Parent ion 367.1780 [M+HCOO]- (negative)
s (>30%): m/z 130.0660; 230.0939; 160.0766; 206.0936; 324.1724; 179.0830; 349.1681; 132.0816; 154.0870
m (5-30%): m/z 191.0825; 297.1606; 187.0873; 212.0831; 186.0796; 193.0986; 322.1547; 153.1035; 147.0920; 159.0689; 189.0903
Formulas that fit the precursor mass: C16H31FOS2 (-0.7 ppm), C19H22N4O (+1.4 ppm), C14H28FN2O3P (-7.3 ppm), C13H27ClN4O3 (+8.2 ppm), C12H27N4O4P (+8.7 ppm); 25 CHNOPSFCl formulas within 10 ppm. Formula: C19H22N4O. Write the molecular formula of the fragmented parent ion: C20H23N4O3-. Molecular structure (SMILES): CCc1ncncc1C(=O)N1CCN(C2CC2)c2c(C)cccc21. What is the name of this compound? 4-cyclopropyl-1-(4-ethylpyrimidine-5-carbonyl)-5-methyl-1,2,3,4-tetrahydroquinoxaline. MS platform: Bruker timsTOF Pro 2. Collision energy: 40 eV. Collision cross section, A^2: 190.9.
